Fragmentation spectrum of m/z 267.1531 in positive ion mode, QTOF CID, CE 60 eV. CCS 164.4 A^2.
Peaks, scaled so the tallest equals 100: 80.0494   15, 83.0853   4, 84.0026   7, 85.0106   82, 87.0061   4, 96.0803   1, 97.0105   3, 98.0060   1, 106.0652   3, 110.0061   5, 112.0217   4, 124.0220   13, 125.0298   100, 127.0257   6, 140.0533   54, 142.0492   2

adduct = [M+H]+
fragments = 140.0533 C7H10NS+, 125.0298 C6H7NS+, 80.0494 C5H6N+
formula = C14H22N2OS
rdbe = 5
smiles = CCc1nc(C(C)NC(=O)CC2CCCC2)cs1
